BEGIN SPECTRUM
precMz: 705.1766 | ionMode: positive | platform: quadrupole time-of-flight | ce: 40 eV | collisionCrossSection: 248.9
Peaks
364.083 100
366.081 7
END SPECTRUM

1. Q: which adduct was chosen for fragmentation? [2M+Na]+
2. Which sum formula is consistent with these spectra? C18H16ClN3O2
3. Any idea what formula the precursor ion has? C36H32Cl2N6NaO4+
